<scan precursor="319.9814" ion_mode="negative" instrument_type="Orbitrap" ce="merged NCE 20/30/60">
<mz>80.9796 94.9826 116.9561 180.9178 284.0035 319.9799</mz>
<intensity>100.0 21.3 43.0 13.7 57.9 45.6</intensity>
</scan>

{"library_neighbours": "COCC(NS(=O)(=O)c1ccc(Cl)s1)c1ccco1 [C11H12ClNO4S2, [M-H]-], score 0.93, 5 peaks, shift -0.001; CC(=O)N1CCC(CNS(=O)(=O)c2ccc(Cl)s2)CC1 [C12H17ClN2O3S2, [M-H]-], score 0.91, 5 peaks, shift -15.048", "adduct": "[M-H]-", "candidate_formulas": "C11H5FN5O2PS (+0.4 ppm), C14H2F3NO5 (+0.5 ppm), C10H7ClF2N3O3P (+1.6 ppm), C11H12ClNO4S2 (-3.0 ppm); 37 CHNOPSFCl formulas within 5 ppm", "formula": "C11H12ClNO4S2", "smiles": "c1ccc(C(CNS(=O)(=O)c2ccc(Cl)s2)OC)o1"}
